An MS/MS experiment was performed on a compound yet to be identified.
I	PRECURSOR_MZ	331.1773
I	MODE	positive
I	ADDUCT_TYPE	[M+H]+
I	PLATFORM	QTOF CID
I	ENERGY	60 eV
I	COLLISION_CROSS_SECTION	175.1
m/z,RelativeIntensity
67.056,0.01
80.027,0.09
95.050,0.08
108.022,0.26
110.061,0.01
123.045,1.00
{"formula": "C17H22N4O3", "smiles": "CCc1occc1C(=O)N1CCC(c2cc(O)nc(N(C)C)n2)C1", "name": "2-(dimethylamino)-6-[1-(2-ethylfuran-3-carbonyl)pyrrolidin-3-yl]pyrimidin-4-ol"}
